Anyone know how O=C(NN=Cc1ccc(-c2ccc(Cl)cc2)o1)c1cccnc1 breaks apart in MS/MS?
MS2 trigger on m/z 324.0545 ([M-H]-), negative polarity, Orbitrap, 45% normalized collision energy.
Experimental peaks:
INTENSE (above 30% of base peak): [41.9980 [CNO-] 103.0295 [C6H3N2-] 172.0508 178.0056 184.0506 [C10H6N3O-] 204.0212 217.0163 [C11H6ClN2O-]]
MODERATE (5-30%): [121.0400 [C6H5N2O-] 145.0399 205.0164 212.0455 [C11H6N3O2-] 245.0112 [C12H6ClN2O2-]]
